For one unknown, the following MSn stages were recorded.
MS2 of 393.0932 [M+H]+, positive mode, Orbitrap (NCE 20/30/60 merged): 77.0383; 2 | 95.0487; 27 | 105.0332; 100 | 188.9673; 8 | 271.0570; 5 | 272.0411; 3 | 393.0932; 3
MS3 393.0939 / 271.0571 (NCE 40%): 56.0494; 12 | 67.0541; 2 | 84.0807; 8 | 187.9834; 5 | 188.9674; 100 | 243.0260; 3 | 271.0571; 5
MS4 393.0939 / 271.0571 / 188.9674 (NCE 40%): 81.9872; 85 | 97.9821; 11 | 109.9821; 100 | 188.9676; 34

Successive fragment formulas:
C18H21N2O4S2+, minus C7H6O2 gives C11H15N2O2S2+
{"formula": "C18H20N2O4S2", "smiles": "CS(=O)(=O)c1csc(C(=O)N2CCC(NC(=O)c3ccccc3)CC2)c1"}
